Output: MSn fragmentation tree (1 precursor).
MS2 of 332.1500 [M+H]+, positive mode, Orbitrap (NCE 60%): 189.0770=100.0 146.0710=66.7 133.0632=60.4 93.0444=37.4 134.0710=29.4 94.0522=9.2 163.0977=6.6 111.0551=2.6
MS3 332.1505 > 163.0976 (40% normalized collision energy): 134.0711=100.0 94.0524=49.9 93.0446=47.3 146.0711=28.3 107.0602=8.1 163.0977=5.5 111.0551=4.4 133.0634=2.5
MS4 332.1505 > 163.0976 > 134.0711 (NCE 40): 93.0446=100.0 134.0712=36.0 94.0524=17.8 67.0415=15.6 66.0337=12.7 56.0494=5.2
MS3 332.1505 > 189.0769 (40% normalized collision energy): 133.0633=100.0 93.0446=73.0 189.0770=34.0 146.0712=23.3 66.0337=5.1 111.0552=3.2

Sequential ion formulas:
C19H18N5O+ -(C11H7NO)-> C8H11N4+ -(CH3N)-> C7H8N3+
C19H18N5O+ -(C10H9N)-> C9H9N4O+
formula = C19H17N5O
smiles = O=C(NCCc1nnc2ccccn12)Nc1cccc2ccccc12
